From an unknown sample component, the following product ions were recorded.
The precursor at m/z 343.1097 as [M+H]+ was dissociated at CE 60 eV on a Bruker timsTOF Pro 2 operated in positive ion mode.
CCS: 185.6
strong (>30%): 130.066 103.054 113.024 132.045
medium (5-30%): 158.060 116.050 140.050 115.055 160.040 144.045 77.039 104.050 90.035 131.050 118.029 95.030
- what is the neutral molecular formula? C18H15FN2O4
- Inferred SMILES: O=C(Nc1cccc(F)c1)c1cccc(NC(=O)C2CC2C(=O)O)c1
- Common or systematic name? 2-({3-[(3-fluorophenyl)carbamoyl]phenyl}carbamoyl)cyclopropane-1-carboxylic acid
